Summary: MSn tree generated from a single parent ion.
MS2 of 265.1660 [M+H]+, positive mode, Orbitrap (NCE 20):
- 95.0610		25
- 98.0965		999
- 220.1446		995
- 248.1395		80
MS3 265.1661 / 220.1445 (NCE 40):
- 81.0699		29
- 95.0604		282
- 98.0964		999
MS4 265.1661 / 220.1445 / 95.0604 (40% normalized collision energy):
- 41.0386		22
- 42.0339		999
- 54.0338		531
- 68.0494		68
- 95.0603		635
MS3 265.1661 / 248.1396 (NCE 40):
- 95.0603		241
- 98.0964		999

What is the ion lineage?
C13H21N4O2+, minus CH3NO gives C12H18N3O+, minus C7H11NO gives C5H7N2+
C13H21N4O2+, minus H3N gives C13H18N3O2+
Best-fit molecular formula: C13H20N4O2
Structure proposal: Cn1cc(CC(=O)NC2(C(N)=O)CCCCC2)cn1
